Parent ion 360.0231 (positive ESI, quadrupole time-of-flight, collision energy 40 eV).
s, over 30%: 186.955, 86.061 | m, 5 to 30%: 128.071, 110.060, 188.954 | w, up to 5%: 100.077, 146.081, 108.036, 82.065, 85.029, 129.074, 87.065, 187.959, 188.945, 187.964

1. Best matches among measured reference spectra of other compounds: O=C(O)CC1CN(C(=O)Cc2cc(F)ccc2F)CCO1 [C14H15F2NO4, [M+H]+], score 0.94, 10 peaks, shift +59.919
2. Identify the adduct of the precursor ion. [M+H]+
3. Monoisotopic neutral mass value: 359.0168
4. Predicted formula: C14H15BrFNO4
5. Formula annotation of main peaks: 186.955 C7H5BrF+; 128.071 C6H10NO2+; 86.061 C4H8NO+
6. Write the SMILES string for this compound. O=C(O)CC1CN(C(=O)Cc2ccc(F)c(Br)c2)CCO1
